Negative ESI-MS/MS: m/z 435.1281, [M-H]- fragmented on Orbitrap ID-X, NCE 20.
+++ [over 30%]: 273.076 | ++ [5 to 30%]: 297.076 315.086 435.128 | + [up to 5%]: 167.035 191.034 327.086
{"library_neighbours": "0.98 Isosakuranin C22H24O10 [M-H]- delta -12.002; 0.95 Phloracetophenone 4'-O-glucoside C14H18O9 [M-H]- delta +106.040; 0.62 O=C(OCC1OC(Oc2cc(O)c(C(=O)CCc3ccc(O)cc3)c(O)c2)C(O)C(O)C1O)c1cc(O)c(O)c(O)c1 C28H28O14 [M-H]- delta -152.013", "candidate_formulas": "C24H22FN2O3P (+0.4 ppm), C12H30Cl2N8OS2 (-1.7 ppm), C12H27Cl2FN8O2S (+3.4 ppm), C21H24O10 (-3.6 ppm), C15H30FO9PS (+4.9 ppm); 128 CHNOPSFCl formulas within 5 ppm", "formula": "C21H24O10", "fragments": "315.086 C17H15O6-; 297.076 C17H13O5-; 273.076 C15H13O5-", "rdbe": "10", "smiles": "O=C(CCc1ccc(O)cc1)c1c(O)cc(OC2OC(CO)C(O)C(O)C2O)cc1O", "name": "Trilobatin", "reported_from": "Lithocarpus polystachyus, Lithocarpus litseifolius, Lithocarpus pachyphyllus, among others"}
